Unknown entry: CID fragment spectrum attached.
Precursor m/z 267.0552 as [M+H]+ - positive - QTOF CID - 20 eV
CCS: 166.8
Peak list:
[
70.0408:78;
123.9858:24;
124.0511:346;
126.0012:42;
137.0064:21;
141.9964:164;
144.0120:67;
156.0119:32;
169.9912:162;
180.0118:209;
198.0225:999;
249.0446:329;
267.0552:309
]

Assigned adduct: [M+H]+. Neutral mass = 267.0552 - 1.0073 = 266.0479 Da.
Of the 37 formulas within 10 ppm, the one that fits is C10H10N4O3S (+2.1 ppm, RDBE 8).
Here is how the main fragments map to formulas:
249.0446 C10H9N4O2S+, loss of water (H2O)
198.0225 C8H8NO3S+, loss of C2H3N3
180.0118 C8H6NO2S+, loss of C2H5N3O
141.9964 C5H4NO2S+, loss of C5H7N3O
124.0511 C5H6N3O+, loss of C5H5NO2S
Give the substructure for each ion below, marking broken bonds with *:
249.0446 *C(=O)c1csc(NC(=O)CCn2cncn2)c1
198.0225 *CCC(=O)Nc1cc(C(=O)O)cs1
180.0118 *CCC(=O)Nc1cc(C(*)=O)cs1
141.9964 *Nc1cc(C(=O)O)cs1
Answer: 5-[3-(1H-1,2,4-triazol-1-yl)propanamido]thiophene-3-carboxylic acid; C10H10N4O3S; O=C(CCn1cncn1)Nc1cc(C(=O)O)cs1
